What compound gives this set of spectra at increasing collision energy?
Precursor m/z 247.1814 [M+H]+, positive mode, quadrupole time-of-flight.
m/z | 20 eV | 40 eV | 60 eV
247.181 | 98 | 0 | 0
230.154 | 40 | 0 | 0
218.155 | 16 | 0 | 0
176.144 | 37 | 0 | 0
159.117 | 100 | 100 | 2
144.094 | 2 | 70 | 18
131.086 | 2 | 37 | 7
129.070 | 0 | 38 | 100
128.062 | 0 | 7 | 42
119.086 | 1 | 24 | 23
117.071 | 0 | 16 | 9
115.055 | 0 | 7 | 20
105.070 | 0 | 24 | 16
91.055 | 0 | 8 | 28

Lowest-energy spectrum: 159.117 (C12H15+) on top. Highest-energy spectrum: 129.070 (C10H9+) on top.
- Annotated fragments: 230.154 C15H20NO+, 218.155 C14H20NO+, 176.144 C12H18N+, 159.117 C12H15+, 144.094 C11H12+, 131.086 C10H11+, 129.070 C10H9+, 128.062 C10H8+
- Which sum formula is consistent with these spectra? C15H22N2O
- Putative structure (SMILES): Cc1cccc(C2CCCN2C(=O)CCN)c1C
